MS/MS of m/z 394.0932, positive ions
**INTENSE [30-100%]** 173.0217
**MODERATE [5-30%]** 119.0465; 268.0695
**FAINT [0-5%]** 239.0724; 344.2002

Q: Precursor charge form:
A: [M+Na]+
Q: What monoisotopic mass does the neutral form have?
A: 371.1037
Q: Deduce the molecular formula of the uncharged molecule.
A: C19H18ClN3O3
Q: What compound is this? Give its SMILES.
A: COc1cc(C(=O)Nc2ccn(C)n2)ccc1OCc1ccccc1Cl
Q: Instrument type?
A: Bruker timsTOF Pro 2
Q: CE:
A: 40 eV
Q: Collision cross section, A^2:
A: 207.7
